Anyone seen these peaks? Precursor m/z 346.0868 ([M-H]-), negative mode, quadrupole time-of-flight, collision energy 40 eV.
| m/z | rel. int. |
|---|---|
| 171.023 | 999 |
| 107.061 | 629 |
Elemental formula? C16H17N3O4S
How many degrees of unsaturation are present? 10
Annotation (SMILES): O=C(O)C1CCN(S(=O)(=O)c2cnc3n2CCC3)c2ccccc21
